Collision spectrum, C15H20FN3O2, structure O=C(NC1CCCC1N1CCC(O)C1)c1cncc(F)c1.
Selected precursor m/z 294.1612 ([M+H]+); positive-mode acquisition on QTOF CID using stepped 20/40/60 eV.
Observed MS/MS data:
- Major (above 30% of base peak): 96.025 [C5H3FN+]; 124.020 [C6H3FNO+]; 141.046 [C6H6FN2O+]; 207.093 [C11H12FN2O+]; 294.162 [C15H21FN3O2+]
- Moderate (5-30%): 67.054 [C5H7+]; 76.018 [C5H2N+]; 88.076 [C4H10NO+]
- Minor (below 5%): 70.065 [C4H8N+]; 98.040 [C5H5FN+]; 154.124 [C9H16NO+]
